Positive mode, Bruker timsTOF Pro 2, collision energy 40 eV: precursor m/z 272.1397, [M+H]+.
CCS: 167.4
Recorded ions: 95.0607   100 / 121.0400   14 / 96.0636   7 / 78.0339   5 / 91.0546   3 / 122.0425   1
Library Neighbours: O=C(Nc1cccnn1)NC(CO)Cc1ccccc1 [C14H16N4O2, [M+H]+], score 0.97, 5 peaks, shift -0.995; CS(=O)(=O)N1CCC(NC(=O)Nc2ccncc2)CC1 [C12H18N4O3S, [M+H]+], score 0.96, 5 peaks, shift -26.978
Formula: C15H17N3O2
Fragments: 121.0400 C6H5N2O+, 95.0607 C5H7N2+, 78.0339 C5H4N+
Groups: alcohol, urea, benzene ring, pyridine
Smiles: O=C(Nc1ccncc1)NC(CO)Cc1ccccc1
